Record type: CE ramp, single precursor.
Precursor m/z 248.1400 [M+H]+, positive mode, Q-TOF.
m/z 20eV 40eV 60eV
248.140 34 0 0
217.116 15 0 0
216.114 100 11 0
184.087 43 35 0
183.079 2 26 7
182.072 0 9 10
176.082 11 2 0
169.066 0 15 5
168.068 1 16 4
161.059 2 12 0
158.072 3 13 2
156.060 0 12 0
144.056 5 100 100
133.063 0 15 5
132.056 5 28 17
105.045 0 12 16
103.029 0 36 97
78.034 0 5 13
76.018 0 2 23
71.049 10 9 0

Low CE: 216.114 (C12H14N3O+) most intense. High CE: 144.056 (C8H6N3+) most intense.
1. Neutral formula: C13H17N3O2
2. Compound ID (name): 2-[(2S,4R)-4-methoxy-2-(methoxymethyl)pyrrolidin-1-yl]pyridine-3-carbonitrile
3. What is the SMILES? COCC1CC(OC)CN1c1ncccc1C#N
